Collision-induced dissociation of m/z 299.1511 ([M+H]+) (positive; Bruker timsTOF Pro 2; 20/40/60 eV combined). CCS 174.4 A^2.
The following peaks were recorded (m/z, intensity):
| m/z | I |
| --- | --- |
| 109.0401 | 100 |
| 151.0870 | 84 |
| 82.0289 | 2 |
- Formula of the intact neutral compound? C16H18N4O2
- Calculated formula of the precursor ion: C16H19N4O2+
- Hydrogen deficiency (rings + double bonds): 10
- Title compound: N-[(1,3-benzoxazol-2-yl)methyl]-5-methyl-1-(propan-2-yl)-1H-pyrazole-4-carboxamide
- In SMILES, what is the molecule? Cc1c(C(=O)NCc2nc3ccccc3o2)cnn1C(C)C
